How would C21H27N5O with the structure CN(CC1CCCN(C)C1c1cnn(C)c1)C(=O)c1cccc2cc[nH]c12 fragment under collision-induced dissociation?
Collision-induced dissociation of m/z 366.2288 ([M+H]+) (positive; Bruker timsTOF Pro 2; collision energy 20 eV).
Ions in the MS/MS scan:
95.0611|2,110.0969|6,130.0656|11,135.0922|11,144.0448|7,149.1079|3,161.1077|2,187.0870|8,192.1501|100,335.1869|3,366.2292|35
